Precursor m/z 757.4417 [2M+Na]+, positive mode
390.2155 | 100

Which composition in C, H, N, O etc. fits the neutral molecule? C22H29N3O2. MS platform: Bruker timsTOF Pro 2. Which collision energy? 40 eV. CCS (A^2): 270.8.
